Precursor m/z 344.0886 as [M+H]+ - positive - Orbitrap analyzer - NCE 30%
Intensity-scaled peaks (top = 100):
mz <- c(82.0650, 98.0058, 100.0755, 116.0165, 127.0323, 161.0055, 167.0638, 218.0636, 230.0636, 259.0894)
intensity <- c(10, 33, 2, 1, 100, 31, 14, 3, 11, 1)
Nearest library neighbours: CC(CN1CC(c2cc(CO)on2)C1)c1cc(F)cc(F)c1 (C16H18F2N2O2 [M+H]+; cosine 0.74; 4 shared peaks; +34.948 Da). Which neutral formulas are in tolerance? C17H17N3OS2 (+0.1 ppm), C12H9F4N7O (+2.5 ppm), C13H17ClF3NO4 (+4.4 ppm); 42 CHNOPSFCl formulas within 5 ppm. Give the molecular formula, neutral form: C17H17N3OS2. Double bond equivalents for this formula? 11. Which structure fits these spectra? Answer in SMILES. c1sc2ccccc2c1C(=O)NCC1CCN1Cc1nccs1.
